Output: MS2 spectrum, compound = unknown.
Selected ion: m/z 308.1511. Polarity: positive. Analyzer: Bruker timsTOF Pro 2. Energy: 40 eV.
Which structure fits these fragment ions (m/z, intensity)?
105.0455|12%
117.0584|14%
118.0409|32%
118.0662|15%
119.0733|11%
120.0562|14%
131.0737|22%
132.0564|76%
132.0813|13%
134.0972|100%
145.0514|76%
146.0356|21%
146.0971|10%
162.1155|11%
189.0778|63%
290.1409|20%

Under [M+H]+, neutral M equals 308.1511 - 1.0073 = 307.1438 Da.
Formula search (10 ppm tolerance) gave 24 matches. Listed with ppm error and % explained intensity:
C17H17N5O +1.7 ppm, 100%
C14H18FN5O2 -2.0 ppm, 100%
C15H22N3O2P -3.7 ppm, 85%
C16H22ClN3O -4.3 ppm, 73%
C14H21N5OS -9.3 ppm, 96%
Tie-break: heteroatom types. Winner C17H17N5O (+1.7 ppm, RDBE 12); runner-up C14H18FN5O2 needs more element kinds.
The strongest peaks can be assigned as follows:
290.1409 C17H16N5+, loss of water (H2O)
189.0778 C9H9N4O+, loss of C8H9N
146.0356 C7H4N3O+, loss of C10H14N2
145.0514 C7H5N4+, loss of C10H13NO
134.0972 C9H12N+, loss of C8H6N4O
131.0737 C9H9N+, loss of C8H9N4O
118.0662 C8H8N+, loss of C9H10N4O
118.0409 C6H4N3+, loss of C11H14N2O
117.0584 C8H7N+, loss of C9H11N4O
So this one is 4-{imidazo[1,2-a]pyrazine-8-carbonyl}-1-methyl-2,3,4,5-tetrahydro-1H-1,4-benzodiazepine, C17H17N5O, with SMILES CN1CCN(C(=O)c2nccn3ccnc23)Cc2ccccc21.
